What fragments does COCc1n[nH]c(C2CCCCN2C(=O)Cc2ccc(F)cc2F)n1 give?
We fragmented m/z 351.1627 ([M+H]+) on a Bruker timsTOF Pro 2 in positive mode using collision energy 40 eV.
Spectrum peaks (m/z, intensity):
#Product m/z	abundance
82.0407	0.21
84.0815	1.00
96.0816	0.06
114.0672	0.47
127.0366	0.43
136.0881	0.05
136.1005	0.06
137.1087	0.07
148.0880	0.28
164.1072	0.05
165.1145	0.19
197.1407	0.14
CCS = 179.4
